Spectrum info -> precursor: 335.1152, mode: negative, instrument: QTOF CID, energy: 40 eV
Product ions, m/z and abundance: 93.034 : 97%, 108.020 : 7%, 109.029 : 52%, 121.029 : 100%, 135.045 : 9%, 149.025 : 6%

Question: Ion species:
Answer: [M-H]-
Question: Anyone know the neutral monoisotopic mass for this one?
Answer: 336.1222
Question: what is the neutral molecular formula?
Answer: C18H16N4O3
Question: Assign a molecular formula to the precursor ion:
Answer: C18H15N4O3-
Question: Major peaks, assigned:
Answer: 135.045 C8H7O2-, 121.029 C7H5O2-, 109.029 C6H5O2-, 108.020 C4H2N3O-, 93.034 C6H5O-
Question: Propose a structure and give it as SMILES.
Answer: C1(C(=O)Nc2ccnn2Cc2ccccn2)COc2ccccc2O1
